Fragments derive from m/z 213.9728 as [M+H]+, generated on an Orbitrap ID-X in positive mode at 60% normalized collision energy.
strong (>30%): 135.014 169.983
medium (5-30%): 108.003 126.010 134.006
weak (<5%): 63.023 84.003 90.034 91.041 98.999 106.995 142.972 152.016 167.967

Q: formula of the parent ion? C8H5ClNO2S+. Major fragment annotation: 169.983 C7H5ClNS+, 135.014 C7H5NS+, 134.006 C7H4NS+. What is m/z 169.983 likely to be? C7H5ClNS+. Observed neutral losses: CO2 (carbon dioxide) to 169.983. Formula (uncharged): C8H4ClNO2S. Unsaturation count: 7. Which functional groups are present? carboxylic acid, pyridine, thiophene, aryl chloride. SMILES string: O=C(O)c1sc2ncccc2c1Cl. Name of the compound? 3-Chlorothieno[2,3-b]pyridine-2-carboxylic acid.
